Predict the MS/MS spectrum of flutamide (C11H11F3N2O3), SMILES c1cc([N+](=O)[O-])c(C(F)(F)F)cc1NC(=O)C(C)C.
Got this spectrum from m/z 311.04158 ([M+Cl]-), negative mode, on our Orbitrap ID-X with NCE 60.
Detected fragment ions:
<peaks>
m/z 202.01140 I 1.000
m/z 45.99302 I 0.582 (NO2-)
m/z 205.02228 I 0.352
m/z 160.03746 I 0.308 (C7H5F3N-)
m/z 182.00539 I 0.292
m/z 275.06384 I 0.144 (C11H10F3N2O3-)
m/z 186.01653 I 0.107
m/z 183.01143 I 0.098
m/z 175.02438 I 0.061
m/z 229.07127 I 0.059 (C11H10F3NO-)
m/z 154.01048 I 0.050 (C7H2F2NO-)
m/z 206.00642 I 0.037
</peaks>
